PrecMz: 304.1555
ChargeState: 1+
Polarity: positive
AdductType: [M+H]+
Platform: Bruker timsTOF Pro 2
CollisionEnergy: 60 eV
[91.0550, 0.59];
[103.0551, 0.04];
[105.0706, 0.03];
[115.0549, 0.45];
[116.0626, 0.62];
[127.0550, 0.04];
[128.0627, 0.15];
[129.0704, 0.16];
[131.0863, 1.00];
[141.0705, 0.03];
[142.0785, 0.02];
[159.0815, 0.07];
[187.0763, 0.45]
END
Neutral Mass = 303.1471
Precursor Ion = C17H22NO4+
Formula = C17H21NO4
Rdbe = 8
Smiles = Cc1ccc(C)c2c(C)c(C(=O)NCC3OCCCO3)oc12
